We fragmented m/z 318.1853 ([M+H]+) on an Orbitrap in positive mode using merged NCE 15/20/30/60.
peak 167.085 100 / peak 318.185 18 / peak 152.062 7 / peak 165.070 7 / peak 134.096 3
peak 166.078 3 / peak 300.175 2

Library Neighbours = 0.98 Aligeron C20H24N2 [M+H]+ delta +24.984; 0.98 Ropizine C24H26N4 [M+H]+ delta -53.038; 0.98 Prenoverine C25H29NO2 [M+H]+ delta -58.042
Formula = C22H23NO
Fragments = 167.085 C13H11+; 165.070 C13H9+; 152.062 C12H8+
Groups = alcohol; secondary amine; benzene ring
Name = 2-[([1,1'-biphenyl]-4-ylmethyl)amino]-1-phenyl-1-propanol
Smiles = CC(NCc1ccc(-c2ccccc2)cc1)C(O)c1ccccc1
